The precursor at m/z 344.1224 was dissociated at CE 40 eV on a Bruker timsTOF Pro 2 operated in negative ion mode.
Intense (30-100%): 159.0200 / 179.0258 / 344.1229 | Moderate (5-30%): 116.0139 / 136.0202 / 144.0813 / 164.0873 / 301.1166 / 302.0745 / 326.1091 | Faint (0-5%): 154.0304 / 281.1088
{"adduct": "[M-H]-", "neutral_mass": "345.1289", "formula": "C18H17F2N3O2", "fragments": "302.0745 C15H10F2N3O2-; 301.1166 C17H15F2N2O-; 179.0258 C8H4FN2O2-; 164.0873 C10H11FN-; 159.0200 C8H3N2O2-; 144.0813 C10H10N-; 136.0202 C7H3FNO-; 116.0139 C7H2NO-", "neutral_losses": "CHNO (isocyanic acid) to 301.1166", "smiles": "c1c(NC(=O)c2ccc(N3CCCC3)c(F)c2)ccc(C(N)=O)c1F"}
